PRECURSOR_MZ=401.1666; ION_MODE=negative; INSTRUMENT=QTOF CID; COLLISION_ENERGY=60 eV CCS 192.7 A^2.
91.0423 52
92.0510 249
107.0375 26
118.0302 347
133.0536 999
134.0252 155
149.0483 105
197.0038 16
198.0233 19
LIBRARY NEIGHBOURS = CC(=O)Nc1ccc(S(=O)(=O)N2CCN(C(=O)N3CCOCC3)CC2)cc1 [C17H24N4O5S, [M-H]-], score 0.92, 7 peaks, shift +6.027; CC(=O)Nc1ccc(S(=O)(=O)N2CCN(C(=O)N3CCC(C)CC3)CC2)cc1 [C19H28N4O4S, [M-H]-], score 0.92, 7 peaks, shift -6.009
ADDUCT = [M-H]-
NEUTRAL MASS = 402.1726
FORMULA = C20H26N4O3S
SMILES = CC(=O)Nc1ccc(S(=O)(=O)NCCN2CCN(c3ccccc3)CC2)cc1
NAME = N-(4-{[2-(4-phenylpiperazin-1-yl)ethyl]sulfamoyl}phenyl)acetamide
